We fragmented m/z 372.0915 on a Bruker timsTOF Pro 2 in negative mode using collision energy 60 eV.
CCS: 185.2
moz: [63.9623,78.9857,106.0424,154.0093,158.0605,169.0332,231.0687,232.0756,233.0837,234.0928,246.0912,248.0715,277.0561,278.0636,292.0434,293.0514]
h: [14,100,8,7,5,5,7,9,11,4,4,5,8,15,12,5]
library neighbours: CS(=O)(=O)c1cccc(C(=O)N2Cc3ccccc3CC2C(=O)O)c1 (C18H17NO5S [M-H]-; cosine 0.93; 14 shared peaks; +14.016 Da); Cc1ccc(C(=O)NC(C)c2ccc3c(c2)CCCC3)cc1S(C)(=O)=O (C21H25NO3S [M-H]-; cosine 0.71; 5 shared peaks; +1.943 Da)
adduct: [M-H]-
formula: C19H19NO5S
groups: carboxylic acid; amide; sulfone; benzene ring
name: 2-(5-methanesulfonyl-2-methylbenzoyl)-1,2,3,4-tetrahydroisoquinoline-3-carboxylic acid
smiles: Cc1ccc(S(C)(=O)=O)cc1C(=O)N1Cc2ccccc2CC1C(=O)O
